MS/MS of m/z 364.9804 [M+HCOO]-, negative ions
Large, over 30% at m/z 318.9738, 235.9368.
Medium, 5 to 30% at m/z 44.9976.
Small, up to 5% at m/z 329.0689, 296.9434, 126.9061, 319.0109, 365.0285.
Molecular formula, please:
C10H10FIN2O
What's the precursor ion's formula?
C11H11FIN2O3-
Observed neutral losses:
CH2O2 (formic acid from the adduct) to 318.9738
Moieties:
urea, benzene ring, aryl fluoride
SMILES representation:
c1cc(I)cc(F)c1NC(=O)NC1CC1
Instrument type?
Orbitrap ID-X
Energy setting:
15% (normalized)
